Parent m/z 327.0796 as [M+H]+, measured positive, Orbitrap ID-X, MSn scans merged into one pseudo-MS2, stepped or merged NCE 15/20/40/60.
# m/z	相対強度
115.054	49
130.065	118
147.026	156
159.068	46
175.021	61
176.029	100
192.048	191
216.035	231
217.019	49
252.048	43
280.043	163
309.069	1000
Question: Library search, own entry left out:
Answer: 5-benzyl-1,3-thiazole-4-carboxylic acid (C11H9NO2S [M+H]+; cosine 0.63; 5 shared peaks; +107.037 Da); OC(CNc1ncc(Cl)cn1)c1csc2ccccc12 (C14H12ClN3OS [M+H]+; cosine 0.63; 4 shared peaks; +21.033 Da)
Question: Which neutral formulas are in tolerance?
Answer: C17H14N2O3S (-0.6 ppm), C12H15ClN6OS (+2.0 ppm), C7H10ClF3N10 (-2.2 ppm); 44 CHNOPSFCl formulas within 5 ppm
Question: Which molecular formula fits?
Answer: C17H14N2O3S
Question: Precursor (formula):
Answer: C17H15N2O3S+
Question: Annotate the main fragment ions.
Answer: 309.069 C17H13N2O2S+; 192.048 C10H10NOS+; 147.026 C9H7S+
Question: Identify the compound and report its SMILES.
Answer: OC(CNc1nc2ccccc2o1)c1ccc(-c2ccco2)s1
